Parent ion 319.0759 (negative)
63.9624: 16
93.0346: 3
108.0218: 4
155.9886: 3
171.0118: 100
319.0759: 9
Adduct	[M-H]-
Candidate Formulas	C15H16N2O4S (+0.3 ppm), C7H18ClFN6O3S (-0.6 ppm), C13H18FO6P (+2.1 ppm), C12H14F6O3 (-4.8 ppm); 43 CHNOPSFCl formulas within 5 ppm
Formula	C15H16N2O4S
Fragments	171.0118 C7H7O3S-; 63.9624 O2S-
Smiles	COc1ccc(S(=O)(=O)NNC(=O)c2ccccc2C)cc1
Instrument	Orbitrap ID-X
Collision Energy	merged NCE 20/30/60
